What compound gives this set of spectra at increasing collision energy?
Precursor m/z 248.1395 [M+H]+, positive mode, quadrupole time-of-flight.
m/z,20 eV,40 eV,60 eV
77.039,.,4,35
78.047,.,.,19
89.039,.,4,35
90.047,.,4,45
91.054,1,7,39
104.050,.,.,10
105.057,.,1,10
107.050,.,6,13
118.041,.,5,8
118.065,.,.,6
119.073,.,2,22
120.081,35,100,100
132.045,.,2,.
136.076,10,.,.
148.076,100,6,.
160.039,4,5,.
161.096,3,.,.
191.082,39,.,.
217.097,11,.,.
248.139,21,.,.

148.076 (C9H10NO+) rules the low-energy spectrum, and 120.081 (C8H10N+) rules the high-energy one.
formula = C13H17N3O2
smiles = C=CCNC(=O)NCc1ccc(C(=O)NC)cc1
